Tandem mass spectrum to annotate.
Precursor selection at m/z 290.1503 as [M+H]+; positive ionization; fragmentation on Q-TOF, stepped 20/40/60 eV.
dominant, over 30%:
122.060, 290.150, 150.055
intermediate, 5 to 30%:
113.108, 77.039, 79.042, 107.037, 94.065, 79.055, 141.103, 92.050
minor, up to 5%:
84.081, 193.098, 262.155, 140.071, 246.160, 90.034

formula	C15H19N3O3
smiles	c1ccc(OC)nc1CC(=O)N1CCN(C2CC2)C(=O)C1
